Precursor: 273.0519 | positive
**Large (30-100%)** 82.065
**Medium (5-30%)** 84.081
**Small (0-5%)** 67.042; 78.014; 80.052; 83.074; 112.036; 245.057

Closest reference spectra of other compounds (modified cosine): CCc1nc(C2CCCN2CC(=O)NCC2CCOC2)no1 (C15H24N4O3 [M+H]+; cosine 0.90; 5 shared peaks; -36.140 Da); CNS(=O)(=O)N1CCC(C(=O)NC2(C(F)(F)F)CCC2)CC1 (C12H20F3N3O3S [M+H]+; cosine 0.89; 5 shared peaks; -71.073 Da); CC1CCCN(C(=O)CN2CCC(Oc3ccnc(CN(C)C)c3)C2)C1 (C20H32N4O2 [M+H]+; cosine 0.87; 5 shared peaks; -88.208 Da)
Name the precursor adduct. [M+H-NH3]+
Molecule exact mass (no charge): 289.0708
Which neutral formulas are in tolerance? C8H14F3N3O3S (+1.3 ppm), C12H17FNO2PS (+3.5 ppm), C13H11N3O5 (+4.5 ppm); 45 CHNOPSFCl formulas within 10 ppm
Suggest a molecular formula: C8H14F3N3O3S
SMILES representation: NS(=O)(=O)N1CCC(C(=O)NCC(F)(F)F)CC1
Library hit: 1-sulfamoyl-N-(2,2,2-trifluoroethyl)piperidine-4-carboxamide
MS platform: Bruker timsTOF Pro 2
CE: 40 eV
Collision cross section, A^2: 148.8
